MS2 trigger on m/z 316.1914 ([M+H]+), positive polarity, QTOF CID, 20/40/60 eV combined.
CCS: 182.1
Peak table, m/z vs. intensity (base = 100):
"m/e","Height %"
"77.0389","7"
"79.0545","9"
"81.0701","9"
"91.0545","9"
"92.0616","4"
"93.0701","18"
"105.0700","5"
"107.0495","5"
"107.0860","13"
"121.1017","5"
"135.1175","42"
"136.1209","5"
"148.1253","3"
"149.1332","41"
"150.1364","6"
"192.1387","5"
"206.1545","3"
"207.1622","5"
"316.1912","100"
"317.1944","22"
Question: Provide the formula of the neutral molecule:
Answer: C19H25NO3
Question: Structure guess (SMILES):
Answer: O=C(COc1ccccc1O)NCC12CC3CC(CC(C3)C1)C2
